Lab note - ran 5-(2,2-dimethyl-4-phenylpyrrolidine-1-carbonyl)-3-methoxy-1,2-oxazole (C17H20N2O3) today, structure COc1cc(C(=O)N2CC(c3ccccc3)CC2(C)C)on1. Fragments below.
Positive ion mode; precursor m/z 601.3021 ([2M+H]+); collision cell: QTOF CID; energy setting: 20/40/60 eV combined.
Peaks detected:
S [> 30 %] | 301.156
M [5–30 %] | 118.074, 123.021, 126.020, 169.060, 202.087, 245.092
Collision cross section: 246.2
